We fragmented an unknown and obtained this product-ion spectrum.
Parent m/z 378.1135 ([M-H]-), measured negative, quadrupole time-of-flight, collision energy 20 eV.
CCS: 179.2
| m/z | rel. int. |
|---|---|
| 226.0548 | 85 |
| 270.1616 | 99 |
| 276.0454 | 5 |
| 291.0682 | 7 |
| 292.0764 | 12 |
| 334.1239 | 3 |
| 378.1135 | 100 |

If [M-H]- is correct, the neutral compound is 378.1135 + 1.0073 = 379.1208 Da.
A 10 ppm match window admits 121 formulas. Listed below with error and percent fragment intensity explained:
C12H20Cl2FN9 +1.3 ppm, 97%
C17H21N3O5S +1.5 ppm, 100%
C15H23F2N3O2S2 +2.1 ppm, 100%
C18H23ClN3O2P -2.3 ppm, 97%
Candidate C17H21N3O5S preferred (+1.5 ppm, RDBE 9); candidates such as C15H23F2N3O2S2 achieve the same coverage only with more heteroatom kinds.
Subformula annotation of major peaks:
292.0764 C13H14N3O3S-, loss of C4H6O2
276.0454 C12H10N3O3S-, loss of C5H10O2
226.0548 C10H12NO3S-, loss of C7H8N2O2
Fragment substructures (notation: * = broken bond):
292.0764 *n1ccc(NC(=O)c2ccc(S(=O)(=O)C(C)C)cc2)n1
226.0548 *NC(=O)c1ccc(S(=O)(=O)C(C)C)cc1
Note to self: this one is OC(=O)C(C)(C)n1ccc(NC(=O)c2ccc(S(=O)(=O)C(C)C)cc2)n1, C17H21N3O5S.
